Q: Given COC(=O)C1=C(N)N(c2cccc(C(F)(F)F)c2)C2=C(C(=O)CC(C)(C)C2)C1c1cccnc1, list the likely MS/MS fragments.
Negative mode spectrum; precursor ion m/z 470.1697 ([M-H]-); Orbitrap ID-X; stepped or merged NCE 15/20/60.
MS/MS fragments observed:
65.9978 69
98.0240 100
282.1101 29
